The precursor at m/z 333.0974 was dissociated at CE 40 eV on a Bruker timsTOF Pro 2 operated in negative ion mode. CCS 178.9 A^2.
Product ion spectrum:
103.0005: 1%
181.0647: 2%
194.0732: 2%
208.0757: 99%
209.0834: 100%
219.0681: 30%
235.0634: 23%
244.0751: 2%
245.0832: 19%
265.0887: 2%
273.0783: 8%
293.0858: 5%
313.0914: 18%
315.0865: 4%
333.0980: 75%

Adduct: [M-H]-
Formula: C16H13F3N4O
Smiles: O=C(CCC(F)(F)F)Nc1ccc2[nH]c(-c3ccccn3)nc2c1
Name: 4,4,4-trifluoro-N-[2-(pyridin-2-yl)-1H-1,3-benzodiazol-5-yl]butanamide
